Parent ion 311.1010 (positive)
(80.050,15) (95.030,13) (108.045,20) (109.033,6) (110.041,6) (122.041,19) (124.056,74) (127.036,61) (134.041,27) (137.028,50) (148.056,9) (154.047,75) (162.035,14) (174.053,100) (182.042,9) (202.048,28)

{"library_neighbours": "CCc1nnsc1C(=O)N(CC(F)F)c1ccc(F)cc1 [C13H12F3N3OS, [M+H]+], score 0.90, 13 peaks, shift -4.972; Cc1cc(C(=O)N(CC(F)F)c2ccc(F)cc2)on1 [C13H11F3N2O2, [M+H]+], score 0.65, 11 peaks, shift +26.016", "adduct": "[M+H]+", "formula": "C15H13F3N2O2", "fragments": "202.048 C9H7F3NO+, 182.042 C9H6F2NO+, 174.053 C8H7F3N+, 162.035 C9H5FNO+, 110.041 C3H6F2NO+", "smiles": "c1cc(F)ccc1N(CC(F)F)C(=O)c1cc(C2CC2)no1", "instrument": "Bruker timsTOF Pro 2", "collision_energy": "40 eV", "ccs": "167.5"}
